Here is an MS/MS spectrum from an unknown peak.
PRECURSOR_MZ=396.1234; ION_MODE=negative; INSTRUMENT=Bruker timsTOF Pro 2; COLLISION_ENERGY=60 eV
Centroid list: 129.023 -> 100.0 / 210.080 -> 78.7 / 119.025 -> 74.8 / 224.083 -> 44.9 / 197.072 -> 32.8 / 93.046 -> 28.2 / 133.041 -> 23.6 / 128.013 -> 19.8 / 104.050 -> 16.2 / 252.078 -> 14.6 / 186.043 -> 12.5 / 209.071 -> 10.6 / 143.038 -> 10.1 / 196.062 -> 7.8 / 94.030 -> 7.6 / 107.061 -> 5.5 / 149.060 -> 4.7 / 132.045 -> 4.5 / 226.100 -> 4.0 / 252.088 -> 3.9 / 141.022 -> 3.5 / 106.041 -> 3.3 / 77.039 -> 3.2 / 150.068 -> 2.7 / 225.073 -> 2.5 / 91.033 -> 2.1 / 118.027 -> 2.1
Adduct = [M-H]-
Neutral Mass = 397.1306
Precursor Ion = C20H19ClN5O2-
Formula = C20H20ClN5O2
Smiles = Cc1nn(CC(=O)NCc2ccc(C(=O)Nc3ccncc3)cc2)c(C)c1Cl
